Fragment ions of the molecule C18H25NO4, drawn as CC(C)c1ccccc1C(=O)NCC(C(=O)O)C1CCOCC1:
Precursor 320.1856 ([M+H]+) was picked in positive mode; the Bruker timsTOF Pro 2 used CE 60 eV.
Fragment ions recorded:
- big peaks [30-100%]: 127.0550 [C10H7+],128.0629 [C10H8+],129.0701 [C10H9+]
- mid-size peaks [5-30%]: 91.0546 [C7H7+],119.0860 [C9H11+],147.0814 [C10H11O+]
- small peaks [0-5%]: 105.0709 [C8H9+],117.0694 [C9H9+],131.0492 [C9H7O+],132.0580 [C9H8O+]
